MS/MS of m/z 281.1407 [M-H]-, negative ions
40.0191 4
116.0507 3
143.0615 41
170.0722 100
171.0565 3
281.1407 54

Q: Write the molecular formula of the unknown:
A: C16H18N4O
Q: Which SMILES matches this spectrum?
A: c1(-c2ccccc2)ncc(NC(=O)C2CCNCC2)cn1
Q: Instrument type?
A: Orbitrap ID-X, MSn scans merged into one pseudo-MS2
Q: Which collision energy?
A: merged NCE 20/40/60
